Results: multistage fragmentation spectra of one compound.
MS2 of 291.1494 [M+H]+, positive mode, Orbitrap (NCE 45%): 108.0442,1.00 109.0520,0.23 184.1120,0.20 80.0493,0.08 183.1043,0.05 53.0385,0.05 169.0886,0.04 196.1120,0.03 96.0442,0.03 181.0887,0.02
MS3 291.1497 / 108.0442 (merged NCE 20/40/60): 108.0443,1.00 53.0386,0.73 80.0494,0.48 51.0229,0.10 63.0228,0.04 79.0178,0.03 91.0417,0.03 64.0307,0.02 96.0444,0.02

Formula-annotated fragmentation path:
C19H19N2O+, minus C13H13N gives C6H6NO+
Elemental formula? C19H18N2O. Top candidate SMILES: Cc1ccc(-c2ccccc2)cc1NCc1ccc(=O)[nH]c1.
